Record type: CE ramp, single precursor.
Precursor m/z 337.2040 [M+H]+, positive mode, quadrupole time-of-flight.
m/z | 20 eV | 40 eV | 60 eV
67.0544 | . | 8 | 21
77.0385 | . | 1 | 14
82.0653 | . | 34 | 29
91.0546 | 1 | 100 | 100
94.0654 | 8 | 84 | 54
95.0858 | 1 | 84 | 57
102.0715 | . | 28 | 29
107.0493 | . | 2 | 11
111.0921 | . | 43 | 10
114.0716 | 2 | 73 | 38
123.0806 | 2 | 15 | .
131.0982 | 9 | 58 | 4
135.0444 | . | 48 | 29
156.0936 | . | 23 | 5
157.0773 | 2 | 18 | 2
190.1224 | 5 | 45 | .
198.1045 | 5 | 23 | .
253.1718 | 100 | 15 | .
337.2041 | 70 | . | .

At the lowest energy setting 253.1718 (C14H22FN2O+) is the base peak; at the highest, 91.0546 (C7H7+) is.
Question: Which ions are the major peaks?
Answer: 253.1718 C14H22FN2O+; 198.1045 C9H13FN3O+; 190.1224 C12H16NO+; 157.0773 C7H10FN2O+; 156.0936 C7H11FN3+; 131.0982 C6H12FN2+; 123.0806 C8H11O+; 114.0716 C6H9FN+
Question: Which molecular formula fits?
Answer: C17H25FN4O2
Question: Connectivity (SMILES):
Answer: Cc1nc(CN2CC(F)CC2CNC(=O)CC2=CCCCC2)no1
